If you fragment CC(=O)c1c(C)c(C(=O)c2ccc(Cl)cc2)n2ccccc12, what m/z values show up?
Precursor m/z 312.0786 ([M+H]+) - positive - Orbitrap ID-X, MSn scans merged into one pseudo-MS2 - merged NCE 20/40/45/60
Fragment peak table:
	m/z=312.079; y=90; ann=C18H15ClNO2+
	m/z=270.068; y=8; ann=C16H13ClNO+
	m/z=139.006; y=58
	m/z=138.995; y=100; ann=C7H4ClO+
	m/z=129.010; y=35
	m/z=111.000; y=15; ann=C6H4Cl+
	m/z=94.041; y=5
	m/z=93.033; y=5
	m/z=84.984; y=6
	m/z=75.023; y=77; ann=C6H3+
	m/z=74.015; y=13; ann=C6H2+
	m/z=53.002; y=5
